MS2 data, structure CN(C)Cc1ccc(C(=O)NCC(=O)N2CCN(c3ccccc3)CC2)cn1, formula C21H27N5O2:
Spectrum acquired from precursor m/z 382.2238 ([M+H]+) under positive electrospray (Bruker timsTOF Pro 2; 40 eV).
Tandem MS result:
30-100%: 192.1138, 163.0873. 5-30%: 163.1236, 120.0812, 120.0446. 0-5%: 220.1086, 161.1077, 136.0758, 134.0603.
CCS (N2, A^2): 215.2
